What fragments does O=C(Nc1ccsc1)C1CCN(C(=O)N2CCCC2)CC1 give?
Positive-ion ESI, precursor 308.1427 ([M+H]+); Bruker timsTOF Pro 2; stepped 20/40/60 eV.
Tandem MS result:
112.0762: 1.00
98.0607: 0.83
308.1434: 0.67
237.0698: 0.64
209.1291: 0.36
193.0798: 0.30
84.0815: 0.20
98.0064: 0.19
150.0378: 0.18
194.0637: 0.17
126.0014: 0.12
100.0219: 0.09
110.0606: 0.07
94.0657: 0.07
